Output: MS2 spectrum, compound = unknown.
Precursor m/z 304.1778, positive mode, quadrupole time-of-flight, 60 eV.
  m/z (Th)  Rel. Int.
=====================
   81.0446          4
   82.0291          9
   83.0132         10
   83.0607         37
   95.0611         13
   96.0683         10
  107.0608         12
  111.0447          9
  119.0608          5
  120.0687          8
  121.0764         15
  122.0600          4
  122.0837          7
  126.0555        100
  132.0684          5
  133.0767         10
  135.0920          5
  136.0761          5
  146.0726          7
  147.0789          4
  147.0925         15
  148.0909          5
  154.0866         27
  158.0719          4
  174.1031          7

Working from [M+H]+: M = 304.1778 - 1.0073 = 303.1705 Da.
Accurate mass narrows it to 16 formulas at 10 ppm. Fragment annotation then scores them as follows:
C12H22FN5O3 -0.5 ppm, 87%
C13H26N3O3P -2.2 ppm, 85%
C15H21N5O2 +3.3 ppm, 99%
C10H22ClN9 +6.1 ppm, 73%
C12H25N5O2S -7.8 ppm, 83%
Top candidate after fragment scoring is C15H21N5O2 at +3.3 ppm with RDBE 8.
Consistent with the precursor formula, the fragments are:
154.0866 C8H12NO2+, loss of C7H10N4
147.0925 C9H11N2+, loss of C6H11N3O2
126.0555 C6H8NO2+, loss of C9H14N4
121.0764 C7H9N2+, loss of C8H13N3O2
83.0607 C4H7N2+, loss of C11H15N3O2
Bond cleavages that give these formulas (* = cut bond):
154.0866 *CCNC(=O)C1CCCOC1*
126.0555 *NC(=O)C1CCCOC1*
Everything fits Cn1ccnc1C1OCCCC1C(=O)NCCn1ccnc1, a C15H21N5O2 molecule.
